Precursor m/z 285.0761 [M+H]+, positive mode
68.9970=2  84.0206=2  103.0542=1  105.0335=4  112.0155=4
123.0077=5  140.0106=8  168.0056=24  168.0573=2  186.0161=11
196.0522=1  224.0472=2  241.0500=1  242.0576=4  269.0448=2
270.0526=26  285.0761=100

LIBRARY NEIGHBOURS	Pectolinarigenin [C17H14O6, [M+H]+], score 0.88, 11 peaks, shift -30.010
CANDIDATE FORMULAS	C16H12O5 (+1.2 ppm), C8H13F5O5 (+1.8 ppm), C10H18Cl2N2O3 (-2.2 ppm); 20 CHNOPSFCl formulas within 5 ppm
FORMULA	C16H12O5
FRAGMENTS	270.0526 C15H10O5+; 242.0576 C14H10O4+
NAME	Negletein
SMILES	COc1cc2oc(-c3ccccc3)cc(=O)c2c(O)c1O
REPORTED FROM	Desmos cochinchinensis, Desmos dumosus, Desmos chinensis
INSTRUMENT	Orbitrap ID-X
COLLISION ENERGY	NCE 20/45/60 merged
